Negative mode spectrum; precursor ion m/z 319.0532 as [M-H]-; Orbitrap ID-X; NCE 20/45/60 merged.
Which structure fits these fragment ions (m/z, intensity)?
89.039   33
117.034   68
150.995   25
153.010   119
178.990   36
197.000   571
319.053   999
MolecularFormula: C17H14ClFO3
Please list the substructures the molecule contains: ester, phenol, benzene ring, aryl fluoride, aryl chloride
Compound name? (E)-4-FLUOROPHENETHYL 3-(4-CHLORO-3-HYDROXYPHENYL)ACRYLATE
SMILES: O=C(C=Cc1ccc(Cl)c(O)c1)OCCc1ccc(F)cc1
